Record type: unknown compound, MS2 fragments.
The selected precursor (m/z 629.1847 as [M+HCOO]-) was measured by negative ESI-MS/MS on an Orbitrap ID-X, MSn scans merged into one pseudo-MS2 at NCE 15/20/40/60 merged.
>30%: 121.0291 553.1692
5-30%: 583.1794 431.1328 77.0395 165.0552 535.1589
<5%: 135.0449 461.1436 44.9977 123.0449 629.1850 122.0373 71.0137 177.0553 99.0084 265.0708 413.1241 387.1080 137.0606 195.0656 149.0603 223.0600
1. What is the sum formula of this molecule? C30H32O12
2. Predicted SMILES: CC12CC3(O)OC(O1)C1(COC(=O)c4ccccc4)C3CC21OC1OC(COC(=O)c2ccccc2)C(O)C(O)C1O
3. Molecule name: Benzoylpaeoniflorin
